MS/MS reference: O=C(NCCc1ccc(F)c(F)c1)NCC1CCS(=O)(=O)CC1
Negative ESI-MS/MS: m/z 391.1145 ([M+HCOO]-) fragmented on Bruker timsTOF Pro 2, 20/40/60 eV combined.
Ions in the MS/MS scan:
**strong (over 30%)** 205.065 [C7H13N2O3S-],345.109 [C15H19F2N2O3S-]
**medium (5 to 30%)** 63.963 [O2S-],162.060 [C6H12NO2S-],391.115
CCS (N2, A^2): 189.7
